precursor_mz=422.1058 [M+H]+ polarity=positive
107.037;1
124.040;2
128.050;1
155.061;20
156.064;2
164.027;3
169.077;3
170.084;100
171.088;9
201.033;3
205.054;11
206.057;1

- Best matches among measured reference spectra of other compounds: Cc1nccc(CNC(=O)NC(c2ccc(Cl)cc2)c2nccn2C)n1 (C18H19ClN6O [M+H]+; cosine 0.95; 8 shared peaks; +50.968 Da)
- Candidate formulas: C12H15F3N9O3P (-0.6 ppm), C14H18F6N3O3P (-1.1 ppm), C18H20ClN5O3S (+2.3 ppm), C25H21Cl2NO (-3.6 ppm), C11H16F5N7O3S (+7.1 ppm); 215 CHNOPSFCl formulas within 10 ppm
- What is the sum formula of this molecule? C18H20ClN5O3S
- Assign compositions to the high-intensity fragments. 155.061 C10H7N2+
- Substructures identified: amide; sulfonamide; benzene ring; imidazole; aryl chloride
- SMILES: CNS(=O)(=O)c1cc(C(=O)NC(c2ccc(Cl)cc2)c2nccn2C)n(C)c1
- Molecule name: N-[(4-chlorophenyl)(1-methyl-1H-imidazol-2-yl)methyl]-1-methyl-4-(methylsulfamoyl)-1H-pyrrole-2-carboxamide
- Instrument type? Bruker timsTOF Pro 2
- Collision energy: 60 eV
- CCS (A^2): 207.9
